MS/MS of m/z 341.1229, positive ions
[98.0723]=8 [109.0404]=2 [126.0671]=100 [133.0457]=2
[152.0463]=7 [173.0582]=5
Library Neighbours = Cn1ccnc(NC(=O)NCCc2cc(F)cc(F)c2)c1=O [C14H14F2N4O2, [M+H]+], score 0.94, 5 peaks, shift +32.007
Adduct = [M+H]+
Formula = C15H15F3N4O2
Fragments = 173.0582 C9H8F3+, 152.0463 C6H6N3O2+, 98.0723 C4H8N3+
Smiles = Cn1ccnc(NC(=O)NCc2ccccc2CC(F)(F)F)c1=O
Name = 3-(4-methyl-3-oxo-3,4-dihydropyrazin-2-yl)-1-{[2-(2,2,2-trifluoroethyl)phenyl]methyl}urea
Instrument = Bruker timsTOF Pro 2
Collision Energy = 40 eV
Ccs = 174.9
